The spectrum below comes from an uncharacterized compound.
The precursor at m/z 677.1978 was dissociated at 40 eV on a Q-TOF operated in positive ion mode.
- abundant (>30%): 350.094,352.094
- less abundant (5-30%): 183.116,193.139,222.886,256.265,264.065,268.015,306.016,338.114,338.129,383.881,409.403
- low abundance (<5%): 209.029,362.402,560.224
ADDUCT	[2M+Na]+
FORMULA	C16H19ClFNO3
GROUPS	ester; amide; benzene ring; aryl fluoride; aryl chloride
SMILES	c1cc(Cl)cc(F)c1C(=O)NCCC(=O)OC1CCCCC1
